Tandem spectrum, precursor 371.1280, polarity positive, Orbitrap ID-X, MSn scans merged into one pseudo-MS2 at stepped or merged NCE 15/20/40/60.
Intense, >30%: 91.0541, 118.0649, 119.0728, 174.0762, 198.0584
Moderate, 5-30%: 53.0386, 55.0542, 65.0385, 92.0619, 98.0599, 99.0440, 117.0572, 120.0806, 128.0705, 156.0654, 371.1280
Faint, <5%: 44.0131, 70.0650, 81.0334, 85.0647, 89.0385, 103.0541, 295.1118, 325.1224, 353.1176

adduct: [M+H]+
neutral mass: 370.1199
fragments: 198.0584 C9H12NO2S+; 118.0649 C8H8N+; 91.0541 C7H7+
diagnostic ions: 91.0541 = benzyl/tropylium
formula: C16H22N2O6S
rdbe: 7
smiles: CC(NC(=O)C1(C(=O)O)CCOCC1)c1cccc(NS(C)(=O)=O)c1
